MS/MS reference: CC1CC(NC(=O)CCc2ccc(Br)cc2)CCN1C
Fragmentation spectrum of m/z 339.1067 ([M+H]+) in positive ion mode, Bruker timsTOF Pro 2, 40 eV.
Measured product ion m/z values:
short [up to 5%]: 70.0647 [C4H8N+],168.9659 [C7H6Br+],69.0701 [C5H9+],308.0635 [C15H19BrNO+],339.1074 [C16H24BrN2O+],104.0626 [C8H8+]
medium [5 to 30%]: 81.0696 [C6H9+],182.9811 [C8H8Br+]
tall [over 30%]: 112.1122 [C7H14N+]
CCS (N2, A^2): 168.1
